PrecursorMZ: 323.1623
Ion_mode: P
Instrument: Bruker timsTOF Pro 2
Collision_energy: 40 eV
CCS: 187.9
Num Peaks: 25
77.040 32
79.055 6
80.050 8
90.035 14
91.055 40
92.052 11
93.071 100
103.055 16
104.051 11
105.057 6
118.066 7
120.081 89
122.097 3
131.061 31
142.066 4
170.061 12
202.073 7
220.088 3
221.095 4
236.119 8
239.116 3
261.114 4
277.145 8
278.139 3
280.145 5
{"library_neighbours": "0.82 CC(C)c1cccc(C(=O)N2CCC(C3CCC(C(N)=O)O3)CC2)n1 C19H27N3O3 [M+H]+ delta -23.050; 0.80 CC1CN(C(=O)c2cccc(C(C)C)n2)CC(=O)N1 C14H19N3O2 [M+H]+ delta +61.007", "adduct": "[M+H]+", "formula": "C17H18N6O", "precursor_ion": "C17H19N6O+", "fragments": "131.061 C8H7N2+; 120.081 C8H10N+; 104.051 C7H6N+; 103.055 C8H7+; 91.055 C7H7+; 90.035 C6H4N+; 80.050 C5H6N+; 77.040 C6H5+", "smiles": "c1(C(C)C)cccc(C(=O)Nc2cccc(-n3nnnc3C)c2)n1", "name": "N-[3-(5-methyl-1H-1,2,3,4-tetrazol-1-yl)phenyl]-6-(propan-2-yl)pyridine-2-carboxamide"}
